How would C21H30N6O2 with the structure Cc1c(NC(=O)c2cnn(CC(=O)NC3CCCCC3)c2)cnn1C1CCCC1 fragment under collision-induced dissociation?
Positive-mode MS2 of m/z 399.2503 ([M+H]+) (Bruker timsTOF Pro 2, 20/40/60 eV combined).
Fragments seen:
95.0248 4 C4H3N2O+
97.0403 2 C4H5N2O+
110.0724 2 C5H8N3+
126.0671 4 C5H8N3O+
152.0463 26 C6H6N3O2+
192.0886 2 C8H10N5O+
204.0890 13 C9H10N5O+
231.0998 3 C10H11N6O+
234.1246 7 C12H16N3O2+
249.1105 52 C10H13N6O2+
317.1731 2 C15H21N6O2+
331.1888 21 C16H23N6O2+
399.2521 100 C21H31N6O2+
